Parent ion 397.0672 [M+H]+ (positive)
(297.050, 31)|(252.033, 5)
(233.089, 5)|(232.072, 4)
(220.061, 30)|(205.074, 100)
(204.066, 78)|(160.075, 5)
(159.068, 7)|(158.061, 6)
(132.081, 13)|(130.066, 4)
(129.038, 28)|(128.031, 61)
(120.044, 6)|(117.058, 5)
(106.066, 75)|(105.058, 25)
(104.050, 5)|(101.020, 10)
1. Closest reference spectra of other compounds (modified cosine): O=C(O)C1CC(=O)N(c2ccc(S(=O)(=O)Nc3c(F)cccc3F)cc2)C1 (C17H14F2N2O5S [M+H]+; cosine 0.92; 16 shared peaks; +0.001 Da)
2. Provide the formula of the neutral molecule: C17H14F2N2O5S
3. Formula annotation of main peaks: 297.050 C13H11F2N2O2S+, 252.033 C11H10NO4S+, 159.068 C10H9NO+, 132.081 C9H10N+, 128.031 C6H4F2N+, 120.044 C7H6NO+, 106.066 C7H8N+, 105.058 C7H7N+
4. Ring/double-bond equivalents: 11
5. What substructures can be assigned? carboxylic acid; lactam; aniline nitrogen; sulfonamide; benzene ring; aryl fluoride
6. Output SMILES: O=C(O)C1CC(=O)N(c2ccc(S(=O)(=O)Nc3ccc(F)cc3F)cc2)C1
7. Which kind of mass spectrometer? Bruker timsTOF Pro 2
8. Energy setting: 40 eV
9. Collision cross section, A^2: 190.8
